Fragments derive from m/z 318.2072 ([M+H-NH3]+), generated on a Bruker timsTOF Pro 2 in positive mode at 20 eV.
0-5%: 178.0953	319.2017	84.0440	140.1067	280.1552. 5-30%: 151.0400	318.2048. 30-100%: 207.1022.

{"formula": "C19H30N2O3", "smiles": "COc1cc(C(=O)N2CCCC(C(C)N)C2)ccc1OCC(C)C"}
